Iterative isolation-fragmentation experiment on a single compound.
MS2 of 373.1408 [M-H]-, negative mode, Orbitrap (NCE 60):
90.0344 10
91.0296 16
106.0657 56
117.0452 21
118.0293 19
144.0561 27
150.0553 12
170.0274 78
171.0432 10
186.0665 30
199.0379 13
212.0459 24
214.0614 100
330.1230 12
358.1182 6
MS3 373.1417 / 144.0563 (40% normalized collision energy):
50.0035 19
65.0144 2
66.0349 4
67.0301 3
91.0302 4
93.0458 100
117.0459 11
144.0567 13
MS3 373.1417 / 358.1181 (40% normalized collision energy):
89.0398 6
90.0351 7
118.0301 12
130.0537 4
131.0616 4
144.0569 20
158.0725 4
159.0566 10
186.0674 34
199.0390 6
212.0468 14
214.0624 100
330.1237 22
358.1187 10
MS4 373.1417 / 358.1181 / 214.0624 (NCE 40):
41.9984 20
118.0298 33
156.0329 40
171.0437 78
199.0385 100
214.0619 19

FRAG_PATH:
C20H17N6O2-, minus C12H11N3O2 gives C8H6N3-
C20H17N6O2-, minus CH3 gives C19H14N6O2-, minus C8H6N3 gives C11H8N3O2-
Question: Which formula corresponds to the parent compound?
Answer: C20H18N6O2
Question: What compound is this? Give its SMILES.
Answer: c1cc(OC)cc(-c2cc(NC(=O)c3cccc(-n4cccn4)n3)n(C)n2)c1
